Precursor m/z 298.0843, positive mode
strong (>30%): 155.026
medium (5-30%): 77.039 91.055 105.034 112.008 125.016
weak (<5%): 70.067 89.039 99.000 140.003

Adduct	[M+H]+
Neutral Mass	297.0768
Formula	C14H16ClNO4
Fragments	155.026 C8H8ClO+; 125.016 C7H6Cl+; 112.008 C6H5Cl+; 105.034 C7H5O+; 91.055 C7H7+; 89.039 C7H5+; 77.039 C6H5+
Diagnostic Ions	125.016 = chlorobenzyl; 91.055 = benzyl/tropylium; 77.039 = phenyl
Smiles	COc1ccc(CC(=O)NC2(C(=O)O)CCC2)c(Cl)c1
Name	1-[2-(2-chloro-4-methoxyphenyl)acetamido]cyclobutane-1-carboxylic acid
Instrument	Bruker timsTOF Pro 2
Collision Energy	60 eV
Ccs	162.3
